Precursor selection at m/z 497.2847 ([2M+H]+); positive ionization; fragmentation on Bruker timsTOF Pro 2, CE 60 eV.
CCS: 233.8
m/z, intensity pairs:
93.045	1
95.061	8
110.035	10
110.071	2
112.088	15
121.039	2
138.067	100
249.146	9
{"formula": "C11H16N6O", "fragments": "138.067 C6H8N3O+; 112.088 C5H10N3+; 110.035 C4H4N3O+", "smiles": "CCn1cc(NC(=O)Nc2c(C)n[nH]c2C)cn1"}
